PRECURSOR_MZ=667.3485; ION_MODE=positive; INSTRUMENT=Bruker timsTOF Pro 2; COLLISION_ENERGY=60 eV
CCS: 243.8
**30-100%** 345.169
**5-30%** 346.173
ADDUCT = [2M+Na]+
FORMULA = C19H22N4O
